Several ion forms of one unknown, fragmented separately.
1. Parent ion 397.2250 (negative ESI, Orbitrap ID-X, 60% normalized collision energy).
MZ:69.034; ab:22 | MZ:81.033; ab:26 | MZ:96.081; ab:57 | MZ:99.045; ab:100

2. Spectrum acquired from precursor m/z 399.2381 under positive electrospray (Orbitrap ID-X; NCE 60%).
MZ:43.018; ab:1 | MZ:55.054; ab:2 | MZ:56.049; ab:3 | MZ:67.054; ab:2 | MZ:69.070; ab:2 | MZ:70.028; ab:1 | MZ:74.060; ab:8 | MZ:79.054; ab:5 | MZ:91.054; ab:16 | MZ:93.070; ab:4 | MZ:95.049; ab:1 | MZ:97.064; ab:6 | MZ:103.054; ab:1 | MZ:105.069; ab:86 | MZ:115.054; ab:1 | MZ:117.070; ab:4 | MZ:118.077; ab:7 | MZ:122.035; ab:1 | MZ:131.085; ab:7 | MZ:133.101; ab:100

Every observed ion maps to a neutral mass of 398.2323 from 397.2250 as [M-H]-, 398.2308 from 399.2381 as [M+H]+.
Elemental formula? C22H30N4O3. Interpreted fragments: from the [M+H]+ precursor, 133.101 C10H13+, 131.085 C10H11+, 105.069 C8H9+, 91.054 C7H7+, 74.060 C3H8NO+. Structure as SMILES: CC(C)c1ccc(Cn2nccc2NC(=O)N2CCOC3(CCCOC3)C2)cc1.
